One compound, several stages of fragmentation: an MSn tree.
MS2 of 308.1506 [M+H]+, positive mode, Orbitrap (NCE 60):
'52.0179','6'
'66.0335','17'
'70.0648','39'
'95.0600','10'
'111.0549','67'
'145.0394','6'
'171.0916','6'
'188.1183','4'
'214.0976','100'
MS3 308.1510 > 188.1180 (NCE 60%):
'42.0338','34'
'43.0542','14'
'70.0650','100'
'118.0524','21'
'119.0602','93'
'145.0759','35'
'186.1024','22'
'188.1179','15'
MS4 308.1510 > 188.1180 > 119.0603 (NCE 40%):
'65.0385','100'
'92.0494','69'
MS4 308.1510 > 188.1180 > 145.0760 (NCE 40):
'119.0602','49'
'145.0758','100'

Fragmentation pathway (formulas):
C17H18N5O+ -(C6H4N2O)-> C11H14N3+ -(C2H5N)-> C9H9N2+
Question: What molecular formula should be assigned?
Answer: C17H17N5O
Question: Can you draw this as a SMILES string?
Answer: c1cc(NC(=O)c2cnc(C)cn2)cc(-c2nc(C)c(C)[nH]2)c1
